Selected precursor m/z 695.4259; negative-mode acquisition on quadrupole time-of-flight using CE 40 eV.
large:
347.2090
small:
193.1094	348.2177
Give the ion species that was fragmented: [2M-H]-. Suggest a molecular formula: C18H28N4O3. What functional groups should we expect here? amide; piperidine; pyrazole. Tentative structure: CC1CCCC(OCC(=O)N2CCCC(c3cc(C(N)=O)[nH]n3)C2)C1.
